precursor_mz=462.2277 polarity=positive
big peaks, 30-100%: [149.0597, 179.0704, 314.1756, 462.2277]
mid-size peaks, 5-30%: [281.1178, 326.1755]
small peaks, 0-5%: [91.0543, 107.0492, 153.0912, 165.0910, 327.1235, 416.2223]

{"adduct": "[M+H]+", "formula": "C28H31NO5", "fragments": "326.1755 C20H24NO3+, 314.1756 C19H24NO3+, 281.1178 C18H17O3+, 179.0704 C10H11O3+, 149.0597 C9H9O2+", "smiles": "COc1cc(C(=O)N(CCCc2ccccc2)Cc2ccc(CC(=O)O)cc2)cc(OC)c1C", "instrument": "Orbitrap ID-X", "collision_energy": "NCE 20%"}
